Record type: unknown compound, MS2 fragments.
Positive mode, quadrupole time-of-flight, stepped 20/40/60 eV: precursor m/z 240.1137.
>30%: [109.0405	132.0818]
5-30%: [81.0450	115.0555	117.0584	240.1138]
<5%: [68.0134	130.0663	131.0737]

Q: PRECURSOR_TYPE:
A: [M+H-NH3]+
Q: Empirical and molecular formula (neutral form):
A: C14H16N4O
Q: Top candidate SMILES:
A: Cc1[nH]cnc1C(=O)NC1Cc2ccccc2C1N
